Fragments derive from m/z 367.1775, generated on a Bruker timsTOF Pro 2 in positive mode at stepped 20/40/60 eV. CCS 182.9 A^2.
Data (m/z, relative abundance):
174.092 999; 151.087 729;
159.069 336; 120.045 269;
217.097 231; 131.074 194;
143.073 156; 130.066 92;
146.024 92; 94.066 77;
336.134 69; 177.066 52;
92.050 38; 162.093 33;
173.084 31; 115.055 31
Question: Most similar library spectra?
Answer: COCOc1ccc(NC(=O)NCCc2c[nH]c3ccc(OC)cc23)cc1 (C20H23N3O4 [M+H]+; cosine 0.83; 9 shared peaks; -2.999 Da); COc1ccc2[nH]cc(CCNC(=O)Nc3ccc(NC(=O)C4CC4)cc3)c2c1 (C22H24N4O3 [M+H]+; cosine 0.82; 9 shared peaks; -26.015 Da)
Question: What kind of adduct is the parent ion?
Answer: [M+H]+
Question: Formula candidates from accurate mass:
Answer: C20H22N4O3 (+2.8 ppm), C14H24F2N4O5 (-3.4 ppm), C14H23N8O2P (+5.6 ppm), C13H27FN6OS2 (+8.3 ppm); 61 CHNOPSFCl formulas within 10 ppm
Question: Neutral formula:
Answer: C20H22N4O3
Question: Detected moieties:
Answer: amide, methoxy, urea, benzene ring, indole
Question: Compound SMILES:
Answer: CNC(=O)c1ccc(NC(=O)NCCc2c[nH]c3ccc(OC)cc23)cc1
